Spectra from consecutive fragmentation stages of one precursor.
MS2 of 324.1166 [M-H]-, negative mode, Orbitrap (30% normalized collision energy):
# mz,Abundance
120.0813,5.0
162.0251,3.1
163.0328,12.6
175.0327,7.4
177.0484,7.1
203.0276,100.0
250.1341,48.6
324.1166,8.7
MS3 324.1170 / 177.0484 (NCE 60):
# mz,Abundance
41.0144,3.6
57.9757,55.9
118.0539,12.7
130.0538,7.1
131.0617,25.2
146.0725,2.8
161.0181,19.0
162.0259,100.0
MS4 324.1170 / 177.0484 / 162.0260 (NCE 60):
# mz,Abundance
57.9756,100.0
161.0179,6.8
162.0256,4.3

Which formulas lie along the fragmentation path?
C18H18N3OS-, minus C9H9NO gives C9H9N2S-, minus CH3 gives C8H6N2S-
Give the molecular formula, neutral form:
C18H19N3OS
Which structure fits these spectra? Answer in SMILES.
Cc1ccc2nc(SCC(=O)Nc3ccc(C)c(C)c3)[nH]c2c1
